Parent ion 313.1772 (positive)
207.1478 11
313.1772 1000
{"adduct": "[M+H]+", "candidate_formulas": "C16H20N6O (+0.2 ppm), C18H23F3O (-0.6 ppm), C21H22F2 (+3.1 ppm), C13H21FN6O2 (-3.5 ppm); 15 CHNOPSFCl formulas within 5 ppm", "formula": "C16H20N6O", "smiles": "CN(C)c1nc(N2CCCC2)ncc1NC(=O)c1cccnc1", "instrument": "Orbitrap ID-X", "collision_energy": "20% (normalized)"}
